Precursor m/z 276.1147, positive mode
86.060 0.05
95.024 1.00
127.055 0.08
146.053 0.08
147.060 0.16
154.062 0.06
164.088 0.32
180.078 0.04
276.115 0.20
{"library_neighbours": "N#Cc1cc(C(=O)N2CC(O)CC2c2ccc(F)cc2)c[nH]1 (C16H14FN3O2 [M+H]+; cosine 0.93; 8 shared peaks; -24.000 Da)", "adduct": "[M+H]+", "neutral_mass": "275.1070", "candidate_formulas": "C15H18NO2P (-0.3 ppm), C14H14FN3O2 (+1.5 ppm), C8H16F3N3O4 (-6.8 ppm); 23 CHNOPSFCl formulas within 10 ppm", "formula": "C14H14FN3O2", "fragments": "164.088 C10H11FN+; 147.060 C10H8F+; 146.053 C10H7F+; 127.055 C10H7+; 95.024 C4H3N2O+", "smiles": "O=C(c1cn[nH]c1)N1CC(O)CC1c1ccc(F)cc1", "instrument": "Bruker timsTOF Pro 2", "collision_energy": "20/40/60 eV combined", "ccs": "160.6"}
